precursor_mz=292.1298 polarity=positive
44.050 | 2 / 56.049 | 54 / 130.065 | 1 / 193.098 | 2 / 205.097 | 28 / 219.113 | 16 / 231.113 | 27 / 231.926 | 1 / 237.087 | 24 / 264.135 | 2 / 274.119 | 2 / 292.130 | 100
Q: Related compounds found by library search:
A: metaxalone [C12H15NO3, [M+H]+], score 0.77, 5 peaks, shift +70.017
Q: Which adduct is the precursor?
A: [M+H]+
Q: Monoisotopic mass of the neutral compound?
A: 291.1219
Q: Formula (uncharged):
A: C14H17N3O4
Q: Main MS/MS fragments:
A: 237.087 C11H13N2O4+, 231.113 C13H15N2O2+, 219.113 C12H15N2O2+, 205.097 C11H13N2O2+, 56.049 C3H6N+
Q: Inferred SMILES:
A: NCC1CN(c2ccc(N3CCOCC3=O)cc2)C(=O)O1
Q: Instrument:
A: Orbitrap ID-X
Q: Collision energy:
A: NCE 20%
